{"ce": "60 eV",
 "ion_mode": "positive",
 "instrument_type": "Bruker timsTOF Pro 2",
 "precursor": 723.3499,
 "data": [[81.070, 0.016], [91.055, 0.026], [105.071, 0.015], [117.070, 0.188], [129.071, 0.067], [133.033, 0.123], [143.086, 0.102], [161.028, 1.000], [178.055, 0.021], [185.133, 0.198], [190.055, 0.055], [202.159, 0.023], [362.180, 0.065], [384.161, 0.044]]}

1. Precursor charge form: [2M+H]+
2. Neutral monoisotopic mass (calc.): 361.1712
3. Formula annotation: C20H27NO3S
4. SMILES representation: C1CC(C(=O)N2CC3(CCCCC3)C2c2ccccc2)CCS1(=O)=O
